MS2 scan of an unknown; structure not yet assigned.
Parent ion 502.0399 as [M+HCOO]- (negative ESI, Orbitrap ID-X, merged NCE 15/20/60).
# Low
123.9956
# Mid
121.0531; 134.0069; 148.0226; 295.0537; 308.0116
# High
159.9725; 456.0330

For [M+HCOO]- the neutral molecule weighs 502.0399 - 44.9982 = 457.0417.
Formula: C22H17Cl2N3O2S, -0.3 ppm, RDBE 15 (one of 187 candidates at 5 ppm).
Here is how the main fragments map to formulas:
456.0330 C22H16Cl2N3O2S-, loss of formic acid from the adduct (CH2O2)
159.9725 C6H4Cl2N-, loss of C17H14N2O4S
148.0226 C8H6NS-, loss of C15H12Cl2N2O4
134.0069 C7H4NS-, loss of C16H14Cl2N2O4
Top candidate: diflapolin, C22H17Cl2N3O2S, SMILES Cc1cc(OCc2nc3ccccc3s2)ccc1NC(=O)Nc1ccc(Cl)c(Cl)c1
